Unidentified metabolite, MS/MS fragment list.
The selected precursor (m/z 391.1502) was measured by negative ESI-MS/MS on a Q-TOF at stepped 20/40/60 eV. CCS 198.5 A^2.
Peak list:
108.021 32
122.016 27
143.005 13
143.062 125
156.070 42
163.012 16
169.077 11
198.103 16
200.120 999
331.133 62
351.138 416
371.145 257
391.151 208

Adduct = [M-H]-
Neutral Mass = 392.1572
Precursor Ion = C18H18F3N6O-
Fragments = 371.145 C18H17F2N6O-, 351.138 C18H16FN6O-, 143.062 C9H7N2-
Neutral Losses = FH (hydrogen fluoride) to 371.145
Formula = C18H19F3N6O
Rdbe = 11
Groups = urea; pyridine; piperidine; pyrazole; trifluoromethyl
Smiles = N1(C(=O)Nc2cnn(CC(F)(F)F)c2)CCC(c2c[nH]c3ncccc23)CC1
